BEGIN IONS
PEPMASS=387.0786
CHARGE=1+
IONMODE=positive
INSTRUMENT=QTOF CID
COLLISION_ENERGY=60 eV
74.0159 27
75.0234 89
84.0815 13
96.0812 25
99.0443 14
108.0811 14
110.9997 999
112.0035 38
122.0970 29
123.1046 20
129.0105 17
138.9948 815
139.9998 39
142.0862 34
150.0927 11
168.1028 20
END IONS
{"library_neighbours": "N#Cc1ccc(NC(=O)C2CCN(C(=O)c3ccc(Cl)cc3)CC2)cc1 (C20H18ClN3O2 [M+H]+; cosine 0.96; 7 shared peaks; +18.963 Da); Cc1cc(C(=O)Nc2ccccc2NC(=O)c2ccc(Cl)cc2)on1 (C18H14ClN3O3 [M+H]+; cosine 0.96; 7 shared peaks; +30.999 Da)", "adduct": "[M+H]+", "neutral_mass": "386.0703", "formula": "C16H19ClN2O5S", "fragments": "138.9948 C7H4ClO+; 110.9997 C6H4Cl+; 75.0234 C6H3+", "groups": "carboxylic acid; amide; sulfonamide; benzene ring; piperidine; aryl chloride", "smiles": "O=C(O)C1CCCN(S(=O)(=O)C2CN(C(=O)c3cccc(Cl)c3)C2)C1", "name": "1-{[1-(3-chlorobenzoyl)azetidin-3-yl]sulfonyl}piperidine-3-carboxylic acid"}
